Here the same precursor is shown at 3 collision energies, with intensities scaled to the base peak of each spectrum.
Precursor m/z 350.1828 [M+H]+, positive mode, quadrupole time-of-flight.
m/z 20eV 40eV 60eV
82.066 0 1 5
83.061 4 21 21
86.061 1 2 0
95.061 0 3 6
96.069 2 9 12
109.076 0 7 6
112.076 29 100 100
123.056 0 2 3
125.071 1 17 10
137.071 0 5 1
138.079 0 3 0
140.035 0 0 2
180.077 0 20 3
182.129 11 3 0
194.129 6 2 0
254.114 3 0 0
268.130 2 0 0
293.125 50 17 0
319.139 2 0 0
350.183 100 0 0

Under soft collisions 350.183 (C16H24N5O4+) leads; under hard collisions 112.076 (C6H10NO+) leads.
{"fragments": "293.125 C13H17N4O4+; 182.129 C9H16N3O+; 180.077 C8H10N3O2+; 125.071 C6H9N2O+; 112.076 C6H10NO+; 96.069 C5H8N2+; 83.061 C4H7N2+", "formula": "C16H23N5O4", "smiles": "COCc1cc(C(=O)NCC2OCCN(C)C2c2cncn2C)no1"}
